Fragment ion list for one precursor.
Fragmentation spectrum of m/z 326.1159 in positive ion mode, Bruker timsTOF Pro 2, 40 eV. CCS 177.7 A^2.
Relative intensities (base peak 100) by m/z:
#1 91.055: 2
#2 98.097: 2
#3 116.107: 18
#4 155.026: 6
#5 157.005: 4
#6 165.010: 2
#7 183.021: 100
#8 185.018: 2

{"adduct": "[M+H]+", "formula": "C16H20ClNO4", "smiles": "CC1CN(C(=O)Cc2cc(Cl)c3c(c2)OCCO3)C(C)CO1"}
